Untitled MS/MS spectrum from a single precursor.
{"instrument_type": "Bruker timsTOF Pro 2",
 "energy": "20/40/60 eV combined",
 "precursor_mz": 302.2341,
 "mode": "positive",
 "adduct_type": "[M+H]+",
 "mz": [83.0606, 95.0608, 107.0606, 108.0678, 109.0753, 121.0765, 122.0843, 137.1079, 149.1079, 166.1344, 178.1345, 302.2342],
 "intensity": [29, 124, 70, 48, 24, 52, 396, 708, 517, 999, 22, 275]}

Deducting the [M+H]+ adduct from the precursor gives 302.2341 - 1.0073 = 301.2268 Da.
5 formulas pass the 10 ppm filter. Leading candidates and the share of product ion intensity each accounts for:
C17H27N5 +0.6 ppm, 98%
C14H28FN5O -3.2 ppm, 75%
C16H31NO4 +5.0 ppm, 0%
C16H32ClN3 -5.5 ppm, 1%
Formula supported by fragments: C17H27N5, +0.6 ppm, RDBE 7.
Breaking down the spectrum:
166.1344 C9H16N3+, loss of C8H12N2
149.1079 C9H13N2+, loss of C8H15N3
137.1079 C8H13N2+, loss of C9H15N3
122.0843 C7H10N2+, loss of C10H18N3
121.0765 C7H9N2+, loss of C10H19N3
108.0678 C6H8N2+, loss of C11H20N3
107.0606 C6H7N2+, loss of C11H21N3
95.0608 C5H7N2+, loss of C12H21N3
Candidate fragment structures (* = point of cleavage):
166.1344 *CNCc1c[nH]nc1C(C)(C)C
149.1079 *CCc1cn2c(n1)CCCC2
137.1079 *Cc1c[nH]nc1C(C)(C)C
121.0765 *c1cn2c(n1)CCCC2
The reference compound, CC(C)(C)c1n[nH]cc1CNCCc1cn2c(n1)CCCC2, has the formula C17H27N5.
